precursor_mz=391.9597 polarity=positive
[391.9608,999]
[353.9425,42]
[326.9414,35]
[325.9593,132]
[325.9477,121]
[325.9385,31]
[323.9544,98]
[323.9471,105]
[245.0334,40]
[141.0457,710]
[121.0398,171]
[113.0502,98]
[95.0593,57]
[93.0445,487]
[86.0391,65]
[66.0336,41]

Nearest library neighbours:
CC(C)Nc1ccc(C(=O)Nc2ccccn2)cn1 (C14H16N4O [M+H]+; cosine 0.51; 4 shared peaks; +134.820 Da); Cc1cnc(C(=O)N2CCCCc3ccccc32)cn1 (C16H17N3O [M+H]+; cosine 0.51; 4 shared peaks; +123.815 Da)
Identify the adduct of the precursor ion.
[M+H]+
Which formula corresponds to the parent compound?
C13H9BrClF2N3O2
Annotate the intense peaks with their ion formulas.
353.9425 C13H7BrClFN3O+, 326.9414 C11H7BrClN3O2+, 121.0398 C6H5N2O+, 95.0593 C5H7N2+, 93.0445 C5H5N2+
Best-matching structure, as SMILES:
Cc1cnc(C(=O)Nc2cc(Cl)cc(Br)c2OC(F)F)cn1
MS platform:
Bruker timsTOF Pro 2
Collision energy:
20/40 eV combined
Collision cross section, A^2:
182.5
